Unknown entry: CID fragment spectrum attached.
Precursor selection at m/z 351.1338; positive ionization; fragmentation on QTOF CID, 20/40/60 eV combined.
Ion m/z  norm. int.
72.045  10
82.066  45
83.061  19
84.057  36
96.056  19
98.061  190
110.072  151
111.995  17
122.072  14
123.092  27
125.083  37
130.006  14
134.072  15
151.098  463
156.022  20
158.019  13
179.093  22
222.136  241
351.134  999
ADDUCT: [M+H]+
FORMULA: C15H19ClN6O2
SMILES: Cc1nnc2n1CC(C(=O)NCCOc1ccc(Cl)cn1)N(C)C2
